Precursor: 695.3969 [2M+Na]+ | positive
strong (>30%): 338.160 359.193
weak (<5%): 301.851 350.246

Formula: C18H28N2O4
Instrument: Bruker timsTOF Pro 2
Collision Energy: 20/40/60 eV combined
Ccs: 259.7
